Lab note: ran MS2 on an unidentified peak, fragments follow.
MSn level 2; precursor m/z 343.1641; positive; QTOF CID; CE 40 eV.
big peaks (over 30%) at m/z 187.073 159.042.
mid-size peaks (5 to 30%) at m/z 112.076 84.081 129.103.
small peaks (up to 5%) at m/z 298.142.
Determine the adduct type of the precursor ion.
[M+H]+
Which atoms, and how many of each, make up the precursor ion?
C17H22F3N2O2+
Note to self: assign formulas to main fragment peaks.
187.073 C10H10F3+; 129.103 C6H13N2O+; 112.076 C6H10NO+; 84.081 C5H10N+
Based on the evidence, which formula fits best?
C17H21F3N2O2
Ring/double-bond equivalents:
7
Structure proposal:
CC(C)(C(=O)N1CCCC(C(N)=O)C1)c1cccc(C(F)(F)F)c1
